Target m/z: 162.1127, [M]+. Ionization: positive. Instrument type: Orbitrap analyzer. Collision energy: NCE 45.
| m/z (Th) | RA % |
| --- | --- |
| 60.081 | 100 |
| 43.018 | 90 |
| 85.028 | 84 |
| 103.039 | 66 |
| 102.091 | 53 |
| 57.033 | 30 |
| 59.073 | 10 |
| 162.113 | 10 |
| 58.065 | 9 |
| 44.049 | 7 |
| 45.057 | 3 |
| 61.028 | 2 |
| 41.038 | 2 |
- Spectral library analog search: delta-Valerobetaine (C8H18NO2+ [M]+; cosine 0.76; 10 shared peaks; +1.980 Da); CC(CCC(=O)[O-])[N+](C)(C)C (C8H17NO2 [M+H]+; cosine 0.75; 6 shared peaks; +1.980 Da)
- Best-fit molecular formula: C7H16NO3+
- Deduce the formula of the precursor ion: C7H16NO3+
- Natural-product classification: Fatty acids > Fatty esters
- What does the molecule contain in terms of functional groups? carboxylic acid; alcohol; quaternary ammonium
- In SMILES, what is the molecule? C[N+](C)(C)CC(O)CC(=O)O
- Record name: L-carnitine
- Reported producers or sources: Homo sapiens, Caenorhabditis elegans
